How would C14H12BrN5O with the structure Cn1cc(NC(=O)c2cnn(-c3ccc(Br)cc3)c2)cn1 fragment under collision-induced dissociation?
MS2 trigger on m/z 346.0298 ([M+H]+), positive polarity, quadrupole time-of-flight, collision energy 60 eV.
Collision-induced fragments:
ProductMz,Abund,Annotation
115.042,0.27,
142.053,1.00,C9H6N2+
154.950,0.11,C6H4Br+
170.048,0.28,C8H4N5+
248.967,0.12,C10H6BrN2O+
